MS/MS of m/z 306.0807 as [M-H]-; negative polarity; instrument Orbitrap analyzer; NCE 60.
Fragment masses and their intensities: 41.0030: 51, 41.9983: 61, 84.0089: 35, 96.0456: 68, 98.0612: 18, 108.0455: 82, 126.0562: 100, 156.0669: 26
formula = C15H17NO4S
smiles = c1ccsc1-c1ccc(C(O)CNC(=O)C2CCOC2)o1
